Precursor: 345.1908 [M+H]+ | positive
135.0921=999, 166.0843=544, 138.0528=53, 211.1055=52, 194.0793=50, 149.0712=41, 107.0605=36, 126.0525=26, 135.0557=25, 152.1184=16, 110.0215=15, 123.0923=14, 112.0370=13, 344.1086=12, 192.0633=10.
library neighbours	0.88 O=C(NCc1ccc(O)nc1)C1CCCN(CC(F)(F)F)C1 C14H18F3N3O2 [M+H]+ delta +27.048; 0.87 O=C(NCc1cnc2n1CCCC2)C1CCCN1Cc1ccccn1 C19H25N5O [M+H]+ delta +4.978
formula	C16H23F3N4O
smiles	O=C(NCc1[nH]nc2c1CCCC2)C1CCCN(CC(F)(F)F)C1
instrument	Bruker timsTOF Pro 2
collision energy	40 eV
ccs	179.1
